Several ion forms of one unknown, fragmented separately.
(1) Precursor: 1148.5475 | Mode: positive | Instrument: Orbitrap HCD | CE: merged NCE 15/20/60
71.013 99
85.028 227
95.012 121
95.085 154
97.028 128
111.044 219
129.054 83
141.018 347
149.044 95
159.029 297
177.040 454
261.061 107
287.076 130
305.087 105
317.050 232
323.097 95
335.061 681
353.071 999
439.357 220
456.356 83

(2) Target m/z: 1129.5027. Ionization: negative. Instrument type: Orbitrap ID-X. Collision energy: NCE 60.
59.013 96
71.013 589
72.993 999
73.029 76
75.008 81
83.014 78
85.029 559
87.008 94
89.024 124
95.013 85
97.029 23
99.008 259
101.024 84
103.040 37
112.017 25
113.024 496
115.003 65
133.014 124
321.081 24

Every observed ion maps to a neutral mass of 1130.5137 from 1148.5475 as [M+NH4]+; 1130.5100 from 1129.5027 as [M-H]-.
Molecular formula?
C54H82O25
Write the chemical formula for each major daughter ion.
from the [M-H]- precursor, 113.024 C5H5O3-, 99.008 C4H3O3-, 85.029 C4H5O2-, 72.993 C2HO3-, 71.013 C3H3O2-
Ontology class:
Terpene glycosides
Give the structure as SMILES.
CC1OC(OC2C(OC3C(OC4C(OC5CCC6(C)C(CCC7(C)C6CC=C6C8CC(C)(C(=O)O)CCC8(C)CCC67C)C5(C)C)OC(C(=O)O)C(O)C4O)OC(C(=O)O)C(O)C3O)OC(C(=O)O)C(O)C2O)C(O)C(O)C1O
